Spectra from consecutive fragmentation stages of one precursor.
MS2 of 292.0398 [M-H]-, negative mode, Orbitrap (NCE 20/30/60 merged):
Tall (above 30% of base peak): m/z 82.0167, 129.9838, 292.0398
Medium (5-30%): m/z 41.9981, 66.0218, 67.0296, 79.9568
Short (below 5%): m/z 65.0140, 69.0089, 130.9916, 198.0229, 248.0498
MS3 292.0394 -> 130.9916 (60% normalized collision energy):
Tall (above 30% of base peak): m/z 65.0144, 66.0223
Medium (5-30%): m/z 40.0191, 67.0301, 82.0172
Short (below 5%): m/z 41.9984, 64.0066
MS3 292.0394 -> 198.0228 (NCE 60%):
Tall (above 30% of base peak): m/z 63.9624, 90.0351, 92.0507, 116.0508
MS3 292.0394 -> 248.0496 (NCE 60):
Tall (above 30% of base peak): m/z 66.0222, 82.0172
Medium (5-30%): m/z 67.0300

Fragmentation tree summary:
C12H10N3O4S- -(C9H7NO2)-> C3H3N2O2S-
C12H10N3O4S- -(C4H2N2O)-> C8H8NO3S-
C12H10N3O4S- -(CO2)-> C11H10N3O2S-
Q: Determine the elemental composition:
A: C12H11N3O4S
Q: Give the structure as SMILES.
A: O=C(O)c1ccc2c(c1)CCN2S(=O)(=O)c1cnc[nH]1
Q: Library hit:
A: 1-(1H-imidazole-4-sulfonyl)-2,3-dihydro-1H-indole-5-carboxylic acid
